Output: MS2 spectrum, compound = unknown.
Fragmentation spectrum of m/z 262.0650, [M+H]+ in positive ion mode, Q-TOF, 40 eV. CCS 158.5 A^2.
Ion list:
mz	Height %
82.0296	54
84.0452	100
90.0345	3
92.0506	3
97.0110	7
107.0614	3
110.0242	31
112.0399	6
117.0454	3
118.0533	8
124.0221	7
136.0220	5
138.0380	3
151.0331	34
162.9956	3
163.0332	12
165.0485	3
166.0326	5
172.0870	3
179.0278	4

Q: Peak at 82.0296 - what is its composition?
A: C4H4NO+
Q: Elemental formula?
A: C12H11N3O2S
Q: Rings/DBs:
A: 9
Q: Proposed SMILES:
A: Cc1cc(C(=O)Nc2sc(C)c(C)c2C#N)on1
Q: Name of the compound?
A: N-(3-cyano-4,5-dimethylthiophen-2-yl)-3-methyl-1,2-oxazole-5-carboxamide
